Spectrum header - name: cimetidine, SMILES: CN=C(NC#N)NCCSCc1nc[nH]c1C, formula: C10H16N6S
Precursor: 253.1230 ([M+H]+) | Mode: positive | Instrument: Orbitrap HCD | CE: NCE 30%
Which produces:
57.045; 3 / 95.060; 100 / 99.066; 18 / 103.032; 4 / 117.048; 66 / 128.028; 2 / 159.070; 80
